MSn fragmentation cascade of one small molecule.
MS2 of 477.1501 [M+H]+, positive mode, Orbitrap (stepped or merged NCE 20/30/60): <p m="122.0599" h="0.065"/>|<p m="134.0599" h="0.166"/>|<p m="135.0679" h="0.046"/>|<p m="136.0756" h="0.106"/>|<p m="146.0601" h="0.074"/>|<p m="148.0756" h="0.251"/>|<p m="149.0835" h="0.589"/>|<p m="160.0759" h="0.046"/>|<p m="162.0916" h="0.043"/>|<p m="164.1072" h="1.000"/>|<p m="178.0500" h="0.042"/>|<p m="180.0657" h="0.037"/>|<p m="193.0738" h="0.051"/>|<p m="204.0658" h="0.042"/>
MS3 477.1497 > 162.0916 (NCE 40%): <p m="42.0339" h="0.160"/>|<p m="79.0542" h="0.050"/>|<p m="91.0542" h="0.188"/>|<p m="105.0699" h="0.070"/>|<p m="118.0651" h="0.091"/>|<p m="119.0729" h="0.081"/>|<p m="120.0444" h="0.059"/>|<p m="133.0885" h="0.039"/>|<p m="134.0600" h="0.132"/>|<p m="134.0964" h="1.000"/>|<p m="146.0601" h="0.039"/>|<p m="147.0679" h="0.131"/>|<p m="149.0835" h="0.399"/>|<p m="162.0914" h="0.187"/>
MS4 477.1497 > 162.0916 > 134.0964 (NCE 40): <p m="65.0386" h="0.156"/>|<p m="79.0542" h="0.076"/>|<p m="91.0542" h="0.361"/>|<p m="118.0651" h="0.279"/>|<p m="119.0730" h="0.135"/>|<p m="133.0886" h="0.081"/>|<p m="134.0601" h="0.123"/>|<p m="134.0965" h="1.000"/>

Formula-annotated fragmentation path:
C22H25N2O10+ -(C12H13NO9)-> C10H12NO+ -(CO)-> C9H12N+
{"formula": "C22H24N2O10", "class": "Carboxylic acids and derivatives / Tetracarboxylic acids and derivatives", "smiles": "O=C(O)CN(CC(=O)O)c1ccccc1OCCOc1ccccc1N(CC(=O)O)CC(=O)O", "name": "BAPTA"}
